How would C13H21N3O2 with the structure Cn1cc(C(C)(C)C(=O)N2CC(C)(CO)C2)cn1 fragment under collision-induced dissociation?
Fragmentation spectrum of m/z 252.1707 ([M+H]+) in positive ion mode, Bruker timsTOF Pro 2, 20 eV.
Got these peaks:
dominant at m/z 123.092 [C7H11N2+], 252.171 [C13H22N3O2+].
intermediate at m/z 102.092 [C5H12NO+], 142.123 [C8H16NO+].
minor at m/z 170.118 [C9H16NO2+].
